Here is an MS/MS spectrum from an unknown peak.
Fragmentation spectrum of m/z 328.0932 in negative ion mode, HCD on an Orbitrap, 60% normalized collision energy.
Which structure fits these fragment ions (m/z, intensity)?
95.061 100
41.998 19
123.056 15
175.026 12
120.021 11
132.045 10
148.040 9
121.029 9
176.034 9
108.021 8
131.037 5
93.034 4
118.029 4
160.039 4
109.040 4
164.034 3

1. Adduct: [M-H]-
2. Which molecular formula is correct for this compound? C16H15N3O5
3. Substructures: amide; benzene ring; furan
4. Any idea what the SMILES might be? CC(=NNC(=O)CNC(=O)c1ccc2c(c1)OCO2)c1ccco1
